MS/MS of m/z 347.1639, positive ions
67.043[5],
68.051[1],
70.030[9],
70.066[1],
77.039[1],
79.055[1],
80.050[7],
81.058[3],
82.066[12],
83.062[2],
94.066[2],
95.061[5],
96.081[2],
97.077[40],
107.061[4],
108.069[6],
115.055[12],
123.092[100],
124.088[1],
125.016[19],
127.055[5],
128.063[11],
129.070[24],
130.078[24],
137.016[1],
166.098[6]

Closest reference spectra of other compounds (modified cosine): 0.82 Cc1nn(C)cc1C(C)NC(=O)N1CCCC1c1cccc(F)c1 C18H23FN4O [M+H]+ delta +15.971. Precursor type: [M+H]+. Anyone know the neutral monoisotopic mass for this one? 346.1560. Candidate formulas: C18H23ClN4O (+1.7 ppm), C13H28F2N2O2S2 (+1.7 ppm), C16H22N6OS (-2.8 ppm), C12H25ClF2N4O3 (-4.9 ppm); 65 CHNOPSFCl formulas within 10 ppm. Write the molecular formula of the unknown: C18H23ClN4O. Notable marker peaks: 125.016 = chlorobenzyl. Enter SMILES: C(NC(=O)NC(C)c1cn(C)nc1C)(c1ccc(Cl)cc1)C1CC1. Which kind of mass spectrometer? Bruker timsTOF Pro 2. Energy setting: 60 eV. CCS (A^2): 182.7.
